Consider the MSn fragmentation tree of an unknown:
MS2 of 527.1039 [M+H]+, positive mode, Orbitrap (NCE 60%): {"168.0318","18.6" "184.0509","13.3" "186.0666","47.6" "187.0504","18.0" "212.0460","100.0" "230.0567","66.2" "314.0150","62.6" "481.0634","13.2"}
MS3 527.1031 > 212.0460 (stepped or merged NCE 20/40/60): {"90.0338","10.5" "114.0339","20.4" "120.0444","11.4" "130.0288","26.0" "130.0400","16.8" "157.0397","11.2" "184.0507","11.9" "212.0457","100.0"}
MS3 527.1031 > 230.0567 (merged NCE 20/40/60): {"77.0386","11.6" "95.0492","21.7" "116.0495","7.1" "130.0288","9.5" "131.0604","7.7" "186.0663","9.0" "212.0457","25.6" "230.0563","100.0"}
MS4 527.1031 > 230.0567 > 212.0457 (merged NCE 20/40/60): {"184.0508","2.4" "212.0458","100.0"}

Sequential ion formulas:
C24H18ClF2N6O4+ -(C13H12ClF2N3O2)-> C11H6N3O2+
FORMULA: C24H17ClF2N6O4
NAME: Mycro3
SMILES: CCOC(=O)c1cnn(-c2ccccc2)c1NC(=O)c1cc2nc(-c3ccco3)cc(C(F)(F)Cl)n2n1
